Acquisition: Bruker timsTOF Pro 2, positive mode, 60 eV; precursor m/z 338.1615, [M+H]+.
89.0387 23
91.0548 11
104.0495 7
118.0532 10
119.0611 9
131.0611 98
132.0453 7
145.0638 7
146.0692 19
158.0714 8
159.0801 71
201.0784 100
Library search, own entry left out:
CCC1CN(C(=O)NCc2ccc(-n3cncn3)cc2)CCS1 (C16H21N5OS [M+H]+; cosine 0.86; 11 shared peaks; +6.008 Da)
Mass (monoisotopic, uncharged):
337.1539
Possible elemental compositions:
C12H24ClF4N3O (-0.5 ppm), C18H19N5O2 (+1.0 ppm), C13H19F4N5O (+4.9 ppm); 38 CHNOPSFCl formulas within 10 ppm
Predicted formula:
C18H19N5O2
What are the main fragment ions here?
201.0784 C10H9N4O+; 158.0714 C9H8N3+; 131.0611 C8H7N2+; 119.0611 C7H7N2+; 118.0532 C7H6N2+; 104.0495 C7H6N+; 91.0548 C7H7+; 89.0387 C7H5+
Which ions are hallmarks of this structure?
91.0548 = benzyl/tropylium
SMILES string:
O=C(NCc1ccc(-n2cncn2)cc1)NCc1ccccc1OC
